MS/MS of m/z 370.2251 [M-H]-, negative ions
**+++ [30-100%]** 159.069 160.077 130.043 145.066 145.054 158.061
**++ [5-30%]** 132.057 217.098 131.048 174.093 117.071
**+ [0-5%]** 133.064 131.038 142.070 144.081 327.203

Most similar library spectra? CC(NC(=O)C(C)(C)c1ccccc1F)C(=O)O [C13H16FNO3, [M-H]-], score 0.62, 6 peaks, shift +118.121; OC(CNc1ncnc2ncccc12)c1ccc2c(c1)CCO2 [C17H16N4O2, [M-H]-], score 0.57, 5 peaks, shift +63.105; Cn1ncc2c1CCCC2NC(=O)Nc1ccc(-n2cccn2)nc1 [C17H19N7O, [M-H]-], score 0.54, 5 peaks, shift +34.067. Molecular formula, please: C20H29N5O2. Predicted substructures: amide; methoxy; tertiary amine; benzene ring; piperidine. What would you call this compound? 2-[4-(5-methoxy-2-methylphenyl)-1H-1,2,3-triazol-1-yl]-N-[1-(propan-2-yl)piperidin-4-yl]acetamide. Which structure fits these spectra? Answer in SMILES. COc1ccc(C)c(-c2cn(CC(=O)NC3CCN(C(C)C)CC3)nn2)c1. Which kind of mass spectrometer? Bruker timsTOF Pro 2. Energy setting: 40 eV. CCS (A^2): 202.9.
